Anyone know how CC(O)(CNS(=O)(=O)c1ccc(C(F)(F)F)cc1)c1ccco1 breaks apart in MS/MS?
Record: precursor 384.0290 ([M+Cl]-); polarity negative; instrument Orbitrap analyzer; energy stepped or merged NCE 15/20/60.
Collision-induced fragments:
strong (>30%): 348.052
medium (5-30%): 145.027 160.038 161.022 208.989 216.065 224.000 280.027
weak (<5%): 64.970 159.043 196.058
